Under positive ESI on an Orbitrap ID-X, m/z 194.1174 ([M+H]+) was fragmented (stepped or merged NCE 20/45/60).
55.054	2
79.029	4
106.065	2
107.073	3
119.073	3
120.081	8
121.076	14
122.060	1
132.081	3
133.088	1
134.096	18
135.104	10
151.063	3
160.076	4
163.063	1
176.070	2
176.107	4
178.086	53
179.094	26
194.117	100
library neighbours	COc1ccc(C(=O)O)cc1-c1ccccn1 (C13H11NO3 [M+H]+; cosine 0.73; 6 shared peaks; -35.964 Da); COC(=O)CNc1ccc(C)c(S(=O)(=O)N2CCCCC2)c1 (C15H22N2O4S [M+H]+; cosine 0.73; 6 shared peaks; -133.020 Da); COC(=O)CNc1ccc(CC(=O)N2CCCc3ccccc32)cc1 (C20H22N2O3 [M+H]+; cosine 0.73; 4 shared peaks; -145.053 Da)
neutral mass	193.1103
candidate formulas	C11H15NO2 (-0.8 ppm), C6H16ClN5 (+3.6 ppm)
formula	C11H15NO2
precursor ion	C11H16NO2+
smiles	OC(=O)c1ccc(C(C)C)nc1CC
